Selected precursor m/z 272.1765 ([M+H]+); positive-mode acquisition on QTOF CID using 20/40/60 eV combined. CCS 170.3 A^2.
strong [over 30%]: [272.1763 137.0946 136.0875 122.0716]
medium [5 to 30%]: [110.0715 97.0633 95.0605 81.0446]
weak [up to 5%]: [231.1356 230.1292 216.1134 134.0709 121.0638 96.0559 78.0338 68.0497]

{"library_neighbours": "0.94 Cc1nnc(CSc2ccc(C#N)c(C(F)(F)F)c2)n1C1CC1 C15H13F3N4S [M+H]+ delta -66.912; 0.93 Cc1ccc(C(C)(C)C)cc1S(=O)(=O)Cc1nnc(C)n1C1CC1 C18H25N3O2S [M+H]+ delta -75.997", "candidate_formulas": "C8H23ClFN7 (+1.7 ppm), C16H21N3O (+2.8 ppm), C10H23F2N3O3 (-5.6 ppm), C11H21F4N3 (+7.6 ppm), C9H18FN9 (+8.5 ppm); 9 CHNOPSFCl formulas within 10 ppm", "formula": "C16H21N3O", "groups": "benzene ring", "smiles": "Cc1nnc(COc2cccc(C(C)C)c2)n1C1CC1"}
